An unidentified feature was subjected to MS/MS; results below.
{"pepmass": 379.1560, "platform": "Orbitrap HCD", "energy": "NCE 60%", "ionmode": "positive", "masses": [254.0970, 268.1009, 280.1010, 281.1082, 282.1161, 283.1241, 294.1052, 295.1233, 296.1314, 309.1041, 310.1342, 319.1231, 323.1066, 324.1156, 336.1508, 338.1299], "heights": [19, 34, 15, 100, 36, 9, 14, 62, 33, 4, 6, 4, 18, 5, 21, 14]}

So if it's [M+H]+, the molecule itself is 379.1560 - 1.0073 = 378.1487 Da.
With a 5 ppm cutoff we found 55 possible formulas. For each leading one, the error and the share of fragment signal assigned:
C13H29ClFN2O5P +0.2 ppm, 99%
C13H23FN6O4S +0.5 ppm, 100%
C24H18N4O +1.8 ppm, 100%
C16H19F5N4O +2.2 ppm, 100%
C14H16F2N10O +2.8 ppm, 99%
Candidate C24H18N4O preferred (+1.8 ppm, RDBE 18); candidates such as C16H19F5N4O achieve the same coverage only with more heteroatom kinds.
Main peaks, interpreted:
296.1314 C21H16N2+, loss of C3H3N2O
295.1233 C21H15N2+, loss of C3H4N2O
282.1161 C20H14N2+, loss of C4H5N2O
281.1082 C20H13N2+, loss of C4H6N2O
268.1009 C19H12N2+, loss of C5H7N2O
Record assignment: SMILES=Cn1c2ccccc2c2c3c(c4c5ccccc5n(CCC#N)c4c21)CNC3=O; formula=C24H18N4O
Into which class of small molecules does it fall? Carbazoles
